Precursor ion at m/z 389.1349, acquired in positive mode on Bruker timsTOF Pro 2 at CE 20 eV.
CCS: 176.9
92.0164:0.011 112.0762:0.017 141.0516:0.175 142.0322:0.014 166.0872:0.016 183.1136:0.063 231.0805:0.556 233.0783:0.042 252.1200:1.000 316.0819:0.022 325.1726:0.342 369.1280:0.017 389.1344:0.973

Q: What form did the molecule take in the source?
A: [M+H]+
Q: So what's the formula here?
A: C17H22F2N2O4S
Q: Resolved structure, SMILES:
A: c1cc(C(F)F)ccc1CS(=O)(=O)N1C(C(=O)N(C)C)CC2OCCC21
